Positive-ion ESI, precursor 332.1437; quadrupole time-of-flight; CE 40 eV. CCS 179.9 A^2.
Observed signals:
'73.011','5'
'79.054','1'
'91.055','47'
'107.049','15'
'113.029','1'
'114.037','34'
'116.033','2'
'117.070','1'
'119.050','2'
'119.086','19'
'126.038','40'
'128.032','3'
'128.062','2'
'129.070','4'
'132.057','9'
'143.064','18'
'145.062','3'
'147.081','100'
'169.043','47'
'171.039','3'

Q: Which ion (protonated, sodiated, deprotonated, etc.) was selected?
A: [M+H]+
Q: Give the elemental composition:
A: C17H21N3O2S
Q: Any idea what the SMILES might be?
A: Cc1cnc(CCNC(=O)NC2CCCOc3ccccc32)s1
Q: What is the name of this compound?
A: 3-[2-(5-methyl-1,3-thiazol-2-yl)ethyl]-1-(2,3,4,5-tetrahydro-1-benzoxepin-5-yl)urea
